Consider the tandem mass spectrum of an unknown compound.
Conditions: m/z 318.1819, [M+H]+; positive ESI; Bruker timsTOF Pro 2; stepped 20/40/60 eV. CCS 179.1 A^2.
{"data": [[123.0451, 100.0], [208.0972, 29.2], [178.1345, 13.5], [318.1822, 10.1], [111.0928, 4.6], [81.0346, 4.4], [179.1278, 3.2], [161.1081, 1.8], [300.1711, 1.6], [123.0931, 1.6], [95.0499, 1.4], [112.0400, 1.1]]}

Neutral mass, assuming [M+H]+: 318.1819 - 1.0073 = 317.1746 Da.
The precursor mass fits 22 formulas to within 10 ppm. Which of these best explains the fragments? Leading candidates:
C10H23N9OS 0.0 ppm, 100%
C17H23N3O3 +2.2 ppm, 100%
C11H24N7O2P +5.4 ppm, 100%
C10H20FN9O2 +7.0 ppm, 100%
Tied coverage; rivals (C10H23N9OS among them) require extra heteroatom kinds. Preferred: C17H23N3O3, +2.2 ppm, RDBE 8.
Given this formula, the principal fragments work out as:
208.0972 C11H14NO3+, loss of C6H10N2
178.1345 C10H16N3+, loss of C7H8O3
123.0451 C7H7O2+, loss of C10H17N3O
111.0928 C6H11N2+, loss of C11H13NO3
81.0346 C5H5O+, loss of C12H19N3O2
It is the C17H23N3O3 compound drawn as c1c(C)oc(C)c1C(=O)NC1CCOC1c1c(C)nn(C)c1C.
